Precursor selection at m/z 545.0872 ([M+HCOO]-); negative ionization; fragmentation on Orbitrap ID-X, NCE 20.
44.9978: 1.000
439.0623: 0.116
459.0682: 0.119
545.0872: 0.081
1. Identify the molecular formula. C21H20ClF3N4O3S
2. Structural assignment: CS(=O)(=O)CCCn1c(Cn2c(=O)n(CC(F)(F)F)c3ccncc32)cc2cc(Cl)ccc21
3. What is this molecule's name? Rilematovir
